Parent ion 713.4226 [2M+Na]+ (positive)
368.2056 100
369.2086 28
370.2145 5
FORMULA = C18H27N5O2
FRAGMENTS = 368.2056 C18H27N5NaO2+
RDBE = 8
INSTRUMENT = Bruker timsTOF Pro 2
COLLISION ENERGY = 40 eV
CCS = 286.5
